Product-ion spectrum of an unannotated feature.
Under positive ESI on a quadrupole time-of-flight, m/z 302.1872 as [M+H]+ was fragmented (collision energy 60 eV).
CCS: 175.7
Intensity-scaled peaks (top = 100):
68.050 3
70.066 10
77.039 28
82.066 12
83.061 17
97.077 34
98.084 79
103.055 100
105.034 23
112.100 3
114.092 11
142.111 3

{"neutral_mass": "301.1790", "precursor_ion": "C17H24N3O2+", "fragments": "142.111 C7H14N2O+; 114.092 C6H12NO+; 98.084 C5H10N2+; 97.077 C5H9N2+; 83.061 C4H7N2+; 82.066 C5H8N+; 77.039 C6H5+; 70.066 C4H8N+", "diagnostic_ions": "77.039 = phenyl", "formula": "C17H23N3O2", "rdbe": "8", "groups": "methoxy; tertiary amine; benzene ring; piperazine", "smiles": "COCCN1CCN(Cc2nc(-c3ccccc3)co2)CC1"}
